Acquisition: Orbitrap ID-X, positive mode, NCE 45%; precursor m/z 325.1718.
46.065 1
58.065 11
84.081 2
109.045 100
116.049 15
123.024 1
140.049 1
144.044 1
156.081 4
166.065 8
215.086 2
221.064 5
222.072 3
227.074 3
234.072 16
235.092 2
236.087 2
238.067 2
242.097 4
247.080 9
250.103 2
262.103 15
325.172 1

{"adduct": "[M+H]+", "candidate_formulas": "C7H20F4N8O2 (0.0 ppm), C20H21FN2O (+2.3 ppm), C18H26FO2P (-2.8 ppm); 18 CHNOPSFCl formulas within 5 ppm", "formula": "C20H21FN2O", "fragments": "262.103 C18H13FN+; 247.080 C17H10FN+; 234.072 C16H9FN+; 221.064 C15H8FN+; 166.065 C12H8N+; 116.049 C8H6N+; 109.045 C7H6F+; 58.065 C3H8N+", "diagnostic_ions": "109.045 = fluorobenzyl; 58.065 = dimethyliminium", "name": "Escitalopram", "smiles": "c1(C#N)ccc2c(c1)COC2(CCCN(C)C)c1ccc(F)cc1"}
